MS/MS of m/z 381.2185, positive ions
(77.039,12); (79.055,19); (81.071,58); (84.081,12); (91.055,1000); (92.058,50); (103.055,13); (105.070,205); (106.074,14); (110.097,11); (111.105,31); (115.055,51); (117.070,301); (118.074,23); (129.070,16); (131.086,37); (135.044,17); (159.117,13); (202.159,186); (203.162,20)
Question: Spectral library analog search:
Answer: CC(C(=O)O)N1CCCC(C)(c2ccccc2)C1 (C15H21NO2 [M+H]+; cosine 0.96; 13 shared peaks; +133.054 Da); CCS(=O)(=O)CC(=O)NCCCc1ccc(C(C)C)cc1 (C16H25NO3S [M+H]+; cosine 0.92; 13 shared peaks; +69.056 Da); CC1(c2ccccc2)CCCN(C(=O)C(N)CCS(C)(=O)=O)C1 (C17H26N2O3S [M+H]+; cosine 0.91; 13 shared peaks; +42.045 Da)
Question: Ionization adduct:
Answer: [M+H]+
Question: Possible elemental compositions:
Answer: C21H33O4P (-1.1 ppm), C13H26F6N6 (-2.9 ppm), C23H28N2O3 (+3.2 ppm), C16H25FN8O2 (+7.3 ppm); 52 CHNOPSFCl formulas within 10 ppm
Question: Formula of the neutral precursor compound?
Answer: C23H28N2O3
Question: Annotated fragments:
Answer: 202.159 C14H20N+; 131.086 C10H11+; 117.070 C9H9+; 115.055 C9H7+; 111.105 C7H13N+; 105.070 C8H9+; 91.055 C7H7+; 81.071 C6H9+
Question: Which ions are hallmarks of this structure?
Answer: 91.055 = benzyl/tropylium
Question: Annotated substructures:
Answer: carboxylic acid; amide; tertiary amine; benzene ring; piperidine
Question: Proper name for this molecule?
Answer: 4-{[2-(3-methyl-3-phenylpiperidin-1-yl)propanamido]methyl}benzoic acid
Question: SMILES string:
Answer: CC(C(=O)NCc1ccc(C(=O)O)cc1)N1CCCC(C)(c2ccccc2)C1
Question: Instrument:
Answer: Bruker timsTOF Pro 2
Question: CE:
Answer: 60 eV
Question: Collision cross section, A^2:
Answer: 197.8
